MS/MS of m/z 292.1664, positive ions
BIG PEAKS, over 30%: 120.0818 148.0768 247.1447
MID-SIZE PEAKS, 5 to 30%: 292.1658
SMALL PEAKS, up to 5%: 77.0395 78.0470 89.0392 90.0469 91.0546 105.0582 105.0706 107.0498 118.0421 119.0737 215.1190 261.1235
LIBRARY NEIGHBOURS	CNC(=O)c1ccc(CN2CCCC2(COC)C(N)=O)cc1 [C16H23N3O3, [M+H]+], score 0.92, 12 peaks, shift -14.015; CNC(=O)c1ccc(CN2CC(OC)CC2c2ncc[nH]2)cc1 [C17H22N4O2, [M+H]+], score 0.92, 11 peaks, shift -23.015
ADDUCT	[M+H]+
CANDIDATE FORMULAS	C15H21N3O3 (+2.9 ppm), C14H26ClNO3 (-3.4 ppm), C13H18FN7 (-5.7 ppm), C10H21F4N3O2 (+7.3 ppm), C12H25N3O3S (-8.7 ppm); 15 CHNOPSFCl formulas within 10 ppm
FORMULA	C15H21N3O3
DIAGNOSTIC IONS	91.0546 = benzyl/tropylium, 77.0395 = phenyl
RDBE	7
GROUPS	amide; methoxy; tertiary amine; benzene ring; pyrrolidine
SMILES	CNC(=O)c1ccc(CN2CC(OC)CC2C(N)=O)cc1
INSTRUMENT	Bruker timsTOF Pro 2
COLLISION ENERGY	20/40/60 eV combined
CCS	173.1
